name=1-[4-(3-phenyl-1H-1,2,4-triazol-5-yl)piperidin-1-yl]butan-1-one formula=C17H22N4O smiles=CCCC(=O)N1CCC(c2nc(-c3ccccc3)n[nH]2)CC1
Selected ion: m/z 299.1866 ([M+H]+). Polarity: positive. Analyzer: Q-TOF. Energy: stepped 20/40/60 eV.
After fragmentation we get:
82.065 | 8 <C5H8N+>; 92.050 | 2 <C6H6N+>; 104.050 | 10 <C7H6N+>; 119.061 | 3 <C7H7N2+>; 146.072 | 12 <C8H8N3+>; 158.071 | 3 <C9H8N3+>
172.087 | 16 <C10H10N3+>; 184.087 | 7 <C11H10N3+>; 186.103 | 10 <C11H12N3+>; 200.119 | 6 <C12H14N3+>; 212.119 | 19 <C13H14N3+>; 227.130 | 31 <C13H15N4+>
229.145 | 100 <C13H17N4+>; 281.176 | 2 <C17H21N4+>; 299.187 | 72 <C17H23N4O+>
